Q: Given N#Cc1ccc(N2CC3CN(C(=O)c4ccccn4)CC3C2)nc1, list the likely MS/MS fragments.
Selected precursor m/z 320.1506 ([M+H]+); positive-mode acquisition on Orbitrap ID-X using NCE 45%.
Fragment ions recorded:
strong (>30%): 96.044 [C5H6NO+] 108.044 [C6H6NO+] 124.039
medium (5-30%): 44.049 [C2H6N+] 78.033 [C5H4N+] 146.071 [C8H8N3+] 320.150 [C18H18N5O+]
weak (<5%): 106.028 [C6H4NO+]
